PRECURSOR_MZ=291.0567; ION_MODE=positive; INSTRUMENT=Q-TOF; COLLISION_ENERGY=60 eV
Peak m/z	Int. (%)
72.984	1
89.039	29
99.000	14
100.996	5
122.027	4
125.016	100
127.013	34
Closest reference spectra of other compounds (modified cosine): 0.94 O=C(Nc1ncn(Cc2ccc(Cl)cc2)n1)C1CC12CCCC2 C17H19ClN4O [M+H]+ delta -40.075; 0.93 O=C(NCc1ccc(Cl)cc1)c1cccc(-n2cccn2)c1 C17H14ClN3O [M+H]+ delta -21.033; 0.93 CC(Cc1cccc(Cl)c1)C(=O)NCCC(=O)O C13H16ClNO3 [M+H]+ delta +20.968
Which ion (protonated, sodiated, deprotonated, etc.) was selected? [M+H]+
Possible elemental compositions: C11H15ClN2O3S (+0.8 ppm), C18H11O2P (-0.8 ppm), C11H9F3N2O4 (-7.0 ppm), C9H12ClFN6S (-7.7 ppm), C8H14F3N2O2PS (+9.8 ppm); 61 CHNOPSFCl formulas within 10 ppm
Top-ranked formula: C11H15ClN2O3S
How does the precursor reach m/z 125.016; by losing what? C4H10N2O3S
Structural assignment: CS(=O)(=O)NCCNC(=O)Cc1ccccc1Cl
